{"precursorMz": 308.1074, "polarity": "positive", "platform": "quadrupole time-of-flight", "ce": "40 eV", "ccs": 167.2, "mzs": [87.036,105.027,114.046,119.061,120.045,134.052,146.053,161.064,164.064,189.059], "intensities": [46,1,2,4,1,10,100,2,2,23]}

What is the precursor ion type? [M+H]+. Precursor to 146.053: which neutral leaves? C7H6N4O. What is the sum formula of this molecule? C12H11F2N7O. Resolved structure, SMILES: O=c1n(Cc2ncnn2CC(F)F)nnn1-c1ccccc1.
